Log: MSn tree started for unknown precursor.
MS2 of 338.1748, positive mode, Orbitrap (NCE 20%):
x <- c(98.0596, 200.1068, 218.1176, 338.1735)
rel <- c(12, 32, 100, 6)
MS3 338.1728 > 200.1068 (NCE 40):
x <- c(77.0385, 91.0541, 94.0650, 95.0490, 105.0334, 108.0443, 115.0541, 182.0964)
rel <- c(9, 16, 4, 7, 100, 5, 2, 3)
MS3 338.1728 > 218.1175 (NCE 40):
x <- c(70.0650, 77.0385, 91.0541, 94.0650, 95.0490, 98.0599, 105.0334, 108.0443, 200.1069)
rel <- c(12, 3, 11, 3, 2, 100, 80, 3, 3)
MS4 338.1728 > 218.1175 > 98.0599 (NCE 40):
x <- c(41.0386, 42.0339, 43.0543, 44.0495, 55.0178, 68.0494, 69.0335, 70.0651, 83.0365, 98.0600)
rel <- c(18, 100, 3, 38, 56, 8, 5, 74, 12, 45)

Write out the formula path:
C21H24NO3+ -(C8H10O2)-> C13H14NO+
C21H24NO3+ -(C8H8O)-> C13H16NO2+ -(C8H8O)-> C5H8NO+
Q: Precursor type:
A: [M+H]+
Q: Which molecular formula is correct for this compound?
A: C21H23NO3
Q: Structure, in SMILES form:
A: C(=O)(CC1C(O)CC(CC(=O)c2ccccc2)N1C)c1ccccc1
